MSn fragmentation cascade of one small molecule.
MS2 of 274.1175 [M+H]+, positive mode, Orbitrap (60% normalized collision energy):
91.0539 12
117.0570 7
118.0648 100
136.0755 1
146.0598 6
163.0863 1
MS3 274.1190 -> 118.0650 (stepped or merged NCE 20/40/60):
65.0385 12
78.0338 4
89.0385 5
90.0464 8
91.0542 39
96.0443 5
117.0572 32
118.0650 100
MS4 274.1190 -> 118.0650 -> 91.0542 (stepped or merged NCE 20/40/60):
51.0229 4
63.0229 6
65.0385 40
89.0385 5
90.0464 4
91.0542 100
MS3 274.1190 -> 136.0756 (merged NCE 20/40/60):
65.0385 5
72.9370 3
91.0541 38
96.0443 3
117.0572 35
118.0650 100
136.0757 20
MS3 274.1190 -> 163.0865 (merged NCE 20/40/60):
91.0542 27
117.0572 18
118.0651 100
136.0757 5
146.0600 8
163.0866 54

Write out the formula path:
C14H16N3O3+ -(C6H8N2O3)-> C8H8N+ -(CHN)-> C7H7+
C14H16N3O3+ -(C6H6N2O2)-> C8H10NO+
C14H16N3O3+ -(C5H5NO2)-> C9H11N2O+
Elemental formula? C14H15N3O3. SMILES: O=C1CCC(NC(=O)C2CCc3cccnc32)C(=O)N1.
